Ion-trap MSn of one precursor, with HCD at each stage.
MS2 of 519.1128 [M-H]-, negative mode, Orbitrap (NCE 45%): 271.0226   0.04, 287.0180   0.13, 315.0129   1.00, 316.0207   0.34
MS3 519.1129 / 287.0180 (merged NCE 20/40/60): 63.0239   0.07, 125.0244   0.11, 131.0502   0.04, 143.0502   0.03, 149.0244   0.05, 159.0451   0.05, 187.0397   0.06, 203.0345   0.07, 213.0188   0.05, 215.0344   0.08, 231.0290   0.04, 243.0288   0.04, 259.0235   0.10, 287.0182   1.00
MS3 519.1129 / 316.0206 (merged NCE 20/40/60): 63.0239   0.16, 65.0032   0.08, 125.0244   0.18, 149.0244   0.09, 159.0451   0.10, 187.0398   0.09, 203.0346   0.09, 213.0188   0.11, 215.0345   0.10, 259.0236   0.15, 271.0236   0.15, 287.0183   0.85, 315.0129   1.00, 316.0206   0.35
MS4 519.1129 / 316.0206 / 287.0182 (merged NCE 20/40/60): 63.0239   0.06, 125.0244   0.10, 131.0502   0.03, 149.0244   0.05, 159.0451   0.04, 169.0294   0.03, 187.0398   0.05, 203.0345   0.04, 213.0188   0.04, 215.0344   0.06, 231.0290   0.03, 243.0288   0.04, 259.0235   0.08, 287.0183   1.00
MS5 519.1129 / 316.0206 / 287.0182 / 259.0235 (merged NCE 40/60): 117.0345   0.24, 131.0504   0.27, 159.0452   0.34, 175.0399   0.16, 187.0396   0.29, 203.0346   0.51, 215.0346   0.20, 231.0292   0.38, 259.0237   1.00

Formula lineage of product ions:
C24H23O13-, minus C10H16O6 gives C14H7O7-
C24H23O13-, minus C9H15O5 gives C15H8O8-, minus CHO gives C14H7O7-, minus CO gives C13H7O6-
Neutral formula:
C24H24O13
Chemotaxonomic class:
Flavonoids / Flavonoid glycosides
SMILES:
COc1c(O)cc(-c2oc3cc(O)cc(O)c3c(=O)c2OC2OC(C)C(OC(C)=O)C(O)C2O)cc1O
Known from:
Syzygium cumini
